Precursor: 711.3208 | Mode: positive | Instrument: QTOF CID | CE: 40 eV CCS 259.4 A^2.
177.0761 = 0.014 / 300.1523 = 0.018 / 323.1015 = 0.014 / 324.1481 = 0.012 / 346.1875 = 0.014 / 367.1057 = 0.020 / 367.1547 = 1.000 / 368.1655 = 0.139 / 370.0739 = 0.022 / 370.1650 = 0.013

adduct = [2M+Na]+
formula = C18H21FN4O2
smiles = Cn1c(C(=O)NC2CCN(C(N)=O)CC2)ccc1-c1ccc(F)cc1
